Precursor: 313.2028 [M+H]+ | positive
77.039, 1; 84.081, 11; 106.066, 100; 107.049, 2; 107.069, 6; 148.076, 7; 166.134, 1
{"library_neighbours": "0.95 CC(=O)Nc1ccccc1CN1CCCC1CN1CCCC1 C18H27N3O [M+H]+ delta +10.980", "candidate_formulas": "C18H24N4O (+1.6 ppm), C15H25FN4O2 (-2.0 ppm), C10H28N6O3S (+3.7 ppm), C12H26F2N4O3 (-5.7 ppm), C14H30ClFN2O2 (-7.9 ppm); 20 CHNOPSFCl formulas within 10 ppm", "formula": "C18H24N4O", "precursor_ion": "C18H25N4O+", "fragments": "148.076 C9H10NO+; 106.066 C7H8N+; 84.081 C5H10N+", "diagnostic_ions": "84.081 = tetrahydropyridinium (piperidine type)", "smiles": "C(c1ccc(NC(C)=O)cc1)N1CCCC(n2cc(C)cn2)C1", "instrument": "Bruker timsTOF Pro 2", "collision_energy": "40 eV", "ccs": "180.6"}
